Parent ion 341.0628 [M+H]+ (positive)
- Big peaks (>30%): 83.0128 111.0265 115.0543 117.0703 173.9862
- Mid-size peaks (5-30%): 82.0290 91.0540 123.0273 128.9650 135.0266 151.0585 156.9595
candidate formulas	C12H10F2N6O2S (+0.4 ppm), C14H16N2O4S2 (+1.1 ppm), C7H13F5N6S2 (-2.4 ppm), C15H15ClFN2O2P (+3.4 ppm); 120 CHNOPSFCl formulas within 10 ppm
formula	C14H16N2O4S2
fragments	173.9862 C5H4NO4S+, 156.9595 C5HO4S+, 151.0585 C9H11S+, 135.0266 C8H7S+, 128.9650 C4HO3S+, 123.0273 C7H7S+, 111.0265 C6H7S+, 82.0290 C4H4NO+
smiles	NS(=O)(=O)c1cc(C(=O)N2CCCC2c2ccc(C)s2)co1
instrument	Bruker timsTOF Pro 2
collision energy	60 eV
ccs	174.4
